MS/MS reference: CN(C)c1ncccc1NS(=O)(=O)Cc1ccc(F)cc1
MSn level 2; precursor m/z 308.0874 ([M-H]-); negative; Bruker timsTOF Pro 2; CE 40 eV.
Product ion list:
63.961  100 O2S-
95.033  17
108.037  17
151.057  22
173.004  19
Collision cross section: 176.3
